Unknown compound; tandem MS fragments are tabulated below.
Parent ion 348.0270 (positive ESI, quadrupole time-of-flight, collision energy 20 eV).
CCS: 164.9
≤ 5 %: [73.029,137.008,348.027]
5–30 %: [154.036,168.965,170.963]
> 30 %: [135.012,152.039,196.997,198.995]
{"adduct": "[M+H]+", "formula": "C13H18BrNO3S", "smiles": "Brc1ccccc1C(C)(C)NC(=O)CCS(C)(=O)=O"}
